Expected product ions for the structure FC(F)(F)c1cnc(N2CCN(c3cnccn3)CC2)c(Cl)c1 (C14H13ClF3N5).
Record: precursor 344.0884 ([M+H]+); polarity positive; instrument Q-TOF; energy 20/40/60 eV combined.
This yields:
ProductMz | RelativeIntensity
344.0889 | 100
324.0825 | 34
223.0247 | 74
196.0138 | 8
179.9826 | 16
149.0830 | 9
122.0717 | 29
95.0610 | 11
Collision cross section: 180.8
